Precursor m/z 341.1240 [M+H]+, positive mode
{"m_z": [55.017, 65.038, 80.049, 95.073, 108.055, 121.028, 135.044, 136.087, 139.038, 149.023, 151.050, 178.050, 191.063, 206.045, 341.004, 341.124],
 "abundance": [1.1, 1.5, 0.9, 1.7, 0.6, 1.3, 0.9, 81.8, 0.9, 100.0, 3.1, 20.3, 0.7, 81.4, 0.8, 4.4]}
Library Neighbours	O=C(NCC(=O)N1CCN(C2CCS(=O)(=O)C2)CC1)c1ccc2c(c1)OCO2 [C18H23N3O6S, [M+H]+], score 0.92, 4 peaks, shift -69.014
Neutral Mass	340.1172
Candidate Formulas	C17H24O3S2 (+0.1 ppm), C14H20ClF3N2O2 (+0.5 ppm), C17H16N4O4 (-1.3 ppm), C11H17N8O3P (+1.8 ppm), C11H25N4O2PS2 (+3.1 ppm); 37 CHNOPSFCl formulas within 5 ppm
Formula	C17H16N4O4
Precursor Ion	C17H17N4O4+
Groups	amide, benzene ring
Smiles	C(NC(=O)c1ccc2c(c1)OCO2)c1nc(-c2cccn2CC)no1
Instrument	Orbitrap ID-X
Collision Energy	NCE 15/20/60 merged
